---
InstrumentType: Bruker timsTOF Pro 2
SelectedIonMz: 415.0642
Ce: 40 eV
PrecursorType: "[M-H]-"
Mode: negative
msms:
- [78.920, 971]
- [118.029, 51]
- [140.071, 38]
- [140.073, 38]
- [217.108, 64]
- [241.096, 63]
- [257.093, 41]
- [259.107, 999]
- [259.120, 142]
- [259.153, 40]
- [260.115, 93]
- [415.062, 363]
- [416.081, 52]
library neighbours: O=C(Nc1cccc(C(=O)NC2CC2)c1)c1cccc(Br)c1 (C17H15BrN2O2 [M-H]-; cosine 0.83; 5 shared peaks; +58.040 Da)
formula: C20H21BrN2O3
diagnostic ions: 78.920 = bromide
smiles: O=C(Nc1cccc(C(=O)NC2CCC(O)CC2)c1)c1cccc(Br)c1
name: 3-(3-bromobenzamido)-N-(4-hydroxycyclohexyl)benzamide
